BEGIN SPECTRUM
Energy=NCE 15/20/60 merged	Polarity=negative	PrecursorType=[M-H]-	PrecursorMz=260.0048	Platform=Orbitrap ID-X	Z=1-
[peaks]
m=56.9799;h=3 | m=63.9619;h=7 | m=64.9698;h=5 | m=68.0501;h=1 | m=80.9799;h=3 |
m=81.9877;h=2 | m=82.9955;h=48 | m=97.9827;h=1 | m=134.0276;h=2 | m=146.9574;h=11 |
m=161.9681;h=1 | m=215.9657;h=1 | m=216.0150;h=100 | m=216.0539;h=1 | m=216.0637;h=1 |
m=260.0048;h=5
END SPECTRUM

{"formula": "C9H11NO4S2", "smiles": "O=C(O)c1cc(S(=O)(=O)N2CCCC2)cs1", "name": "4-(Pyrrolidin-1-ylsulfonyl)thiophene-2-carboxylic acid"}
